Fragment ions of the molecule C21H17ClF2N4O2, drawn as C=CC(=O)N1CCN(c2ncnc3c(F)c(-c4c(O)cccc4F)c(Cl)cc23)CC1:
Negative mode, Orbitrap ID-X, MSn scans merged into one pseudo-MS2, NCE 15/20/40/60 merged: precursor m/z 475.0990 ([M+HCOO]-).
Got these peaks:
strong (>30%): 409.0856 [C21H15ClFN4O2-] 96.0450 [C5H6NO-]
medium (5-30%): 69.0341 [C4H5O-]
weak (<5%): 312.0332 285.0225
